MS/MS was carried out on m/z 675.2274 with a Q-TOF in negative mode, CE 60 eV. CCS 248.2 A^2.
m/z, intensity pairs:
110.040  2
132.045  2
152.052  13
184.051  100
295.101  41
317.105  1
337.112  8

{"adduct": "[2M-H]-", "formula": "C18H15FN4O2", "smiles": "C(=O)(Nc1cccc(-c2ncc[nH]2)c1)c1cc(NC(C)=O)ccc1F"}
